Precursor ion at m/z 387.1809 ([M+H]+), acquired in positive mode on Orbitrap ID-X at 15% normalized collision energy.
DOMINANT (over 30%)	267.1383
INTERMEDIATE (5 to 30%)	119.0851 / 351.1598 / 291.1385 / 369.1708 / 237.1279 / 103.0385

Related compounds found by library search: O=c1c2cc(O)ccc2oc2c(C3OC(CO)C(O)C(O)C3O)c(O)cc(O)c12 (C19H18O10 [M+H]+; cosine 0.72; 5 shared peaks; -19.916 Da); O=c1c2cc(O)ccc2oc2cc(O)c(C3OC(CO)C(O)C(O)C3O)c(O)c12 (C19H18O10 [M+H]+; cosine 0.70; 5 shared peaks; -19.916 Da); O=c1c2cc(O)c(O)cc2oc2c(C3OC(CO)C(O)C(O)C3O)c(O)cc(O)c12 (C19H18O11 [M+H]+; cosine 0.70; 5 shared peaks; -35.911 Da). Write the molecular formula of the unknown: C22H26O6. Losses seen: H2O (water) to 369.1708, H4O2 (two waters) to 351.1598. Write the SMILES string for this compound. c1cc(Cc2ccc(CC)cc2)cc2c1COC21OC(CO)C(O)C(O)C1O. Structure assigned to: Tofogliflozin.
